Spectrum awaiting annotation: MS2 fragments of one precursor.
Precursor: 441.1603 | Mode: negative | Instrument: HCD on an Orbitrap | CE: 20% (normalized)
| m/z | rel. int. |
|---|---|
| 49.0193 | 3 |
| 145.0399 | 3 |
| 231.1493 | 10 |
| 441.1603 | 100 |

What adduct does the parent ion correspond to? [M-H]-. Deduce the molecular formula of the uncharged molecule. C22H26N4O4S. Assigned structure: c1cc(S(=O)(=O)N2CCC(C(=O)NCc3cccc(C)c3)CC2)oc1-c1cc(C)[nH]n1. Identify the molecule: 1-{[5-(3-METHYL-1H-PYRAZOL-5-YL)FURAN-2-YL]SULFONYL}-N-[(3-METHYLPHENYL)METHYL]PIPERIDINE-4-CARBOXAMIDE.
